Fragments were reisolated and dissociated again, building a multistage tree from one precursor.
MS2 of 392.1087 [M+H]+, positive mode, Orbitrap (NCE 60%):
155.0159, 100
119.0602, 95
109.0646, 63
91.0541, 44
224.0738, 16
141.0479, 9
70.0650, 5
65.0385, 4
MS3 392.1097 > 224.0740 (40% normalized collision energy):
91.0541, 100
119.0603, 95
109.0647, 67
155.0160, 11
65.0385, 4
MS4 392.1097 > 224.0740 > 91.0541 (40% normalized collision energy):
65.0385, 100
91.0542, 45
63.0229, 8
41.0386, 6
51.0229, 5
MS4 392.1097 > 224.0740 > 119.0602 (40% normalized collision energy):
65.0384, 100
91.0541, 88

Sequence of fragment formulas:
C18H22N3O3S2+ -(C7H8N2OS)-> C11H14NO2S+ -(C4H7NO2S)-> C7H7+
Q: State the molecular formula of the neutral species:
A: C18H21N3O3S2
Q: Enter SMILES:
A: Cc1ccc(S(=O)(=O)N2CCCC2C(=O)Nc2nc3c(s2)CCC3)cc1
